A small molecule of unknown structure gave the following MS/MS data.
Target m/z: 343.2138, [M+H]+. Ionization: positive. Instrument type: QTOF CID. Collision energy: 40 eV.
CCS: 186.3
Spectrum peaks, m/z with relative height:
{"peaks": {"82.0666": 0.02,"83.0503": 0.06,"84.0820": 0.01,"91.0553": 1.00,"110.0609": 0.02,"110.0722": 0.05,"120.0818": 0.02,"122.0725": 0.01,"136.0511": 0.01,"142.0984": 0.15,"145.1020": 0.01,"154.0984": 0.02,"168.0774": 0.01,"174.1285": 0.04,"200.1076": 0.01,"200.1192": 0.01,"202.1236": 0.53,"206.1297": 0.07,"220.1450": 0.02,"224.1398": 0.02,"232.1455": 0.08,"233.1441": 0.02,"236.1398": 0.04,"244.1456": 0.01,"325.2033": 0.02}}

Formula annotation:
C19H26N4O2
Structure, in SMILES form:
COCCn1ccc(NC(=O)C2CN(Cc3ccccc3)CC2C)n1
